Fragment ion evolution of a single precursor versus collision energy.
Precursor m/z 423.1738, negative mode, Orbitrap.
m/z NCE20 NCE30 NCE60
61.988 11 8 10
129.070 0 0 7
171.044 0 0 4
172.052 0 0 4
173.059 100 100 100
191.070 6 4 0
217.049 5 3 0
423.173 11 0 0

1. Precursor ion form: [M-H]-
2. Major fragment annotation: 173.059 C11H9O2-
3. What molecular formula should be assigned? C24H28N2O3S
4. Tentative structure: Cc1cc(C)c2c(=O)cc(C(=O)NCC(c3cccs3)N3CCCCCC3)oc2c1
